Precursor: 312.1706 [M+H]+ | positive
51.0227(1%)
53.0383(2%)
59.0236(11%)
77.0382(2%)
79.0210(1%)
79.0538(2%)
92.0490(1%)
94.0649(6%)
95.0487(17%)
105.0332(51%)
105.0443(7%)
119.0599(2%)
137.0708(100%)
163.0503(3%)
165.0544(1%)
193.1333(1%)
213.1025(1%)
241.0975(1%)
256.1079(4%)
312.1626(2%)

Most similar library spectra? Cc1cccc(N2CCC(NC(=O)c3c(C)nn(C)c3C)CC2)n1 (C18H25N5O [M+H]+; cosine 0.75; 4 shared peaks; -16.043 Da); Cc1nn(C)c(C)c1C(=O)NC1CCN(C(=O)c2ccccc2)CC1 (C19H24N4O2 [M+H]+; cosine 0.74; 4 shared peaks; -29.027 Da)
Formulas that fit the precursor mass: C18H21N3O2 (-0.2 ppm), C9H23FN7O2P (-0.5 ppm), C13H24F3N3S (-3.1 ppm), C12H27Cl2N5 (-3.3 ppm); 13 CHNOPSFCl formulas within 5 ppm
Which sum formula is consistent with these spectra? C18H21N3O2
MS2 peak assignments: 256.1079 C14H14N3O2+, 163.0503 C8H7N2O2+, 137.0708 C7H9N2O+, 105.0443 C6H5N2+, 105.0332 C7H5O+, 94.0649 C6H8N+, 59.0236 CH3N2O+
Diagnostic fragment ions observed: 105.0332 = benzoyl; 77.0382 = phenyl
Annotated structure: CC(C)(C)N(NC(=O)Nc1ccccc1)C(=O)c1ccccc1
Which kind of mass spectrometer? Orbitrap ID-X
Energy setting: NCE 15/20/60 merged
